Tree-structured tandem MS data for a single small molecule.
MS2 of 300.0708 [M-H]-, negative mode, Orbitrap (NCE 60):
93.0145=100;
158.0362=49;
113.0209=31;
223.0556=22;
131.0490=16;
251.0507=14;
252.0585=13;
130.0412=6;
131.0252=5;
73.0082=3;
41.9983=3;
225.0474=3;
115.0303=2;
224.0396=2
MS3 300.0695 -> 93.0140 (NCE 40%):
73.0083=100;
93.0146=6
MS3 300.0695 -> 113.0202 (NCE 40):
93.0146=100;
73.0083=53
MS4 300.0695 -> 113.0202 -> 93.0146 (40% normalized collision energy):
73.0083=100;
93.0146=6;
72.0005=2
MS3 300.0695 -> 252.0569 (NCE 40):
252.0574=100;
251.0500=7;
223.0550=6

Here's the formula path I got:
C14H8F2N5O- -(C8H6FN5O)-> C6H2F-
C14H8F2N5O- -(C8H5N5O)-> C6H3F2- -(FH)-> C6H2F-
C14H8F2N5O- -(FHN2)-> C14H7FN3O-
1. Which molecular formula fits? C14H9F2N5O
2. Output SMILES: O=C(Nc1ccc(-n2cnnn2)cc1)c1ccc(F)cc1F
